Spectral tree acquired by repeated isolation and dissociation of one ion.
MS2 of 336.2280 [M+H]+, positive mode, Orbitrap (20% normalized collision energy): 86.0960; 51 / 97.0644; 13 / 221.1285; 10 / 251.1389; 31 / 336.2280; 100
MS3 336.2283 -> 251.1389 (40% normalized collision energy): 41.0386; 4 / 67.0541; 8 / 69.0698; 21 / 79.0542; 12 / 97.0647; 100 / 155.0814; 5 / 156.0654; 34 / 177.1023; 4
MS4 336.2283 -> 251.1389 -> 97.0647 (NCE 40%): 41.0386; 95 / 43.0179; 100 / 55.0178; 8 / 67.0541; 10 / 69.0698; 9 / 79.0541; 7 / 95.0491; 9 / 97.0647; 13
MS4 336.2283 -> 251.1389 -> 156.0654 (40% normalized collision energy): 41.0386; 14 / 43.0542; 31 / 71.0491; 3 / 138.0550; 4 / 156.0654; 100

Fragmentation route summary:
C18H30N3O3+ -(C5H11N)-> C13H19N2O3+ -(C7H10N2O2)-> C6H9O+
Q: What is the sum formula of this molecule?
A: C18H29N3O3
Q: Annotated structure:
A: CC(C)c1cc(C(=O)NCC2(N3CCCCC3)CCOCC2)no1
